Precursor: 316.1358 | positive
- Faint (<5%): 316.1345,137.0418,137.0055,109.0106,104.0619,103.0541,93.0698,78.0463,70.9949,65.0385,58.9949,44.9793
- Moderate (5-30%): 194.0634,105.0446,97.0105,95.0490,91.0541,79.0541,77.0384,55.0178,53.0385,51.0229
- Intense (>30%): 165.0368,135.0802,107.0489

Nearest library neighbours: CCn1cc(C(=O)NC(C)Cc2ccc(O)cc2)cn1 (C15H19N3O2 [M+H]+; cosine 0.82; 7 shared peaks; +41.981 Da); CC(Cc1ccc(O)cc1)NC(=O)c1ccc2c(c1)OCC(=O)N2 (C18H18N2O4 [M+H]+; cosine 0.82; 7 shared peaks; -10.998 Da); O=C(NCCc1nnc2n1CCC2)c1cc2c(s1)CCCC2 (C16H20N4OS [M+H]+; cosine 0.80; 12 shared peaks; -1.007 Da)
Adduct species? [M+H]+
Exact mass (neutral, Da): 315.1293
Possible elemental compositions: C9H21N3O9 (+2.4 ppm), C18H21NO2S (-2.5 ppm), C9H23FN5O2PS (-2.8 ppm); 20 CHNOPSFCl formulas within 5 ppm
What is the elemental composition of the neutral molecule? C18H21NO2S
Interpreted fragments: 165.0368 C9H9OS+; 135.0802 C9H11O+; 107.0489 C7H7O+
Which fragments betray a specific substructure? 107.0489 = hydroxybenzyl, 91.0541 = benzyl/tropylium, 77.0384 = phenyl
Inferred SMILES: CCOc1ccc(CNC(=O)c2cc3c(s2)CCCC3)cc1
Instrument: Orbitrap ID-X, MSn scans merged into one pseudo-MS2
Energy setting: merged NCE 15/20/40/60
